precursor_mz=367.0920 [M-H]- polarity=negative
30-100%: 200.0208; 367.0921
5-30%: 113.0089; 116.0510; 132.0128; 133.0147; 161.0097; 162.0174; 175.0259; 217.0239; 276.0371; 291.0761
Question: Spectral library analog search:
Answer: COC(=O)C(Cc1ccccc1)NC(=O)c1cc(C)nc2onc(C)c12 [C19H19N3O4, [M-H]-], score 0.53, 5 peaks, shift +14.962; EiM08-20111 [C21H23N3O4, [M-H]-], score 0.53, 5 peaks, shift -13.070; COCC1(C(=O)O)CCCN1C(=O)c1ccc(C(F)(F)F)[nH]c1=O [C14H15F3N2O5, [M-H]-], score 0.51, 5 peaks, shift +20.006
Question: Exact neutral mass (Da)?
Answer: 368.0984
Question: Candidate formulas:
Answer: C15H20F3O5P (-2.1 ppm), C17H15F3N2O4 (+2.4 ppm), C15H17F5N2OS (+3.0 ppm), C14H19ClF6O2 (+4.1 ppm); 136 CHNOPSFCl formulas within 10 ppm
Question: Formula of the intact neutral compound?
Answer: C17H15F3N2O4
Question: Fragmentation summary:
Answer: 276.0371 C10H7F3N2O4-, 200.0208 C8H3F3N2O-, 162.0174 C6H3F3NO-, 161.0097 C6H2F3NO-, 133.0147 C5H2F3N-
Question: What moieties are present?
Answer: ester; amide; methoxy; benzene ring; pyridine; trifluoromethyl
Question: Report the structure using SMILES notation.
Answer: COC(=O)C(Cc1ccccc1)NC(=O)c1ccc(C(F)(F)F)[nH]c1=O
Question: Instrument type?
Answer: Bruker timsTOF Pro 2
Question: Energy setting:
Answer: stepped 20/40/60 eV
Question: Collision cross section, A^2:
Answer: 182.3
